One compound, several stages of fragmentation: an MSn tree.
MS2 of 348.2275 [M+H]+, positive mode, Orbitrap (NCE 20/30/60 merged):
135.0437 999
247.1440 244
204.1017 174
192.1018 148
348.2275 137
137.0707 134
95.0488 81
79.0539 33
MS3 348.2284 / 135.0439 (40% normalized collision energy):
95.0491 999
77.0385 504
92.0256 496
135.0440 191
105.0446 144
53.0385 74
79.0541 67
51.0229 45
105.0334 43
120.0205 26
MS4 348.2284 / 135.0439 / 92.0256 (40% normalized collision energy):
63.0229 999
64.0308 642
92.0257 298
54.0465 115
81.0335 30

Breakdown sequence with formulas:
C19H30N3O3+, minus C11H23N3O gives C8H7O2+, minus C2H3O gives C6H4O+
Question: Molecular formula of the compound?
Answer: C19H29N3O3
Question: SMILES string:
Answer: CCN(CC)C(=O)CN1CCCN(C(=O)c2ccccc2OC)CC1
